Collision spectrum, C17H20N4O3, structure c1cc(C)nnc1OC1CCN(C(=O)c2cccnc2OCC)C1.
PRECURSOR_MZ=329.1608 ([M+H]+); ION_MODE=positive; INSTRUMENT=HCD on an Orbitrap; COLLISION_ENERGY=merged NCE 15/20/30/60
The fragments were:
70.0648 <292>[C4H8N+]  112.0389 <171>[C5H6NO2+]  122.0234 <263>[C6H4NO2+]  140.0339 <999>  150.0548 <829>[C8H8NO2+]  191.0815 <801>[C10H11N2O2+]  219.1132 <184>[C12H15N2O2+]  329.1611 <219>[C17H21N4O3+]
